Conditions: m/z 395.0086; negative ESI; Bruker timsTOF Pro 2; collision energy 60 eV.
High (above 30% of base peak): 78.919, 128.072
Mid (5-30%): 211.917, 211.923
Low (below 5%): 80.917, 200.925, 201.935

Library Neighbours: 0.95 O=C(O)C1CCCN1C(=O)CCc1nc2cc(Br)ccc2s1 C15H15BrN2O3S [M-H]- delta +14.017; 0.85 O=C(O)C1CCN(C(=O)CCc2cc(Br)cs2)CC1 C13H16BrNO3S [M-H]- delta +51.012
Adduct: [M-H]-
Neutral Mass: 396.0143
Formula: C16H17BrN2O3S
Precursor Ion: C16H16BrN2O3S-
Fragments: 211.917 C7H3BrNS-; 128.072 C6H10NO2-; 78.919 Br-
Smiles: O=C(O)C1CCN(C(=O)CCc2nc3cc(Br)ccc3s2)CC1
Name: 1-[3-(5-bromo-1,3-benzothiazol-2-yl)propanoyl]piperidine-4-carboxylic acid
